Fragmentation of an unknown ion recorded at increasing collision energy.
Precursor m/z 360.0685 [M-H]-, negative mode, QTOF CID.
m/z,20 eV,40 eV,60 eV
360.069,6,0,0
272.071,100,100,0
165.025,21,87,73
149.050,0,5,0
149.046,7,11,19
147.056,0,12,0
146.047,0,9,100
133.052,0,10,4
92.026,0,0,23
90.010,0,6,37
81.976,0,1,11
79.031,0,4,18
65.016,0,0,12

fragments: 165.025 C6H5N4S-; 133.052 C6H5N4-; 81.976 C3NS-
formula: C16H16ClN5OS
name: N-[(4-chlorophenyl)methyl]-2-({1-methyl-1H-pyrazolo[3,4-d]pyrimidin-4-yl}sulfanyl)propanamide
smiles: CC(Sc1ncnc2c1cnn2C)C(=O)NCc1ccc(Cl)cc1
